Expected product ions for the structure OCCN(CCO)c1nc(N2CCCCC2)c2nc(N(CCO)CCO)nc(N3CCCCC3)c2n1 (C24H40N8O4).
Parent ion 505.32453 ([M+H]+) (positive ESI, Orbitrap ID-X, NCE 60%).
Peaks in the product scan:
HIGH (30-100%): 114.05470; 385.24625 [C19H29N8O+]; 429.27270 [C21H33N8O2+]
MID (5-30%): 302.17311 [C14H20N7O+]; 316.18874 [C15H22N7O+]; 330.20212 [C16H24N7O+]; 346.19765 [C16H24N7O2+]; 348.21350 [C16H26N7O2+]; 399.26288
